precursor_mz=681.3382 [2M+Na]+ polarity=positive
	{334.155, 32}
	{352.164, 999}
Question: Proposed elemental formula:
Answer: C18H23N3O3
Question: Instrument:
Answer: Bruker timsTOF Pro 2
Question: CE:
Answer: 20/40/60 eV combined
Question: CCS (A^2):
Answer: 247.5
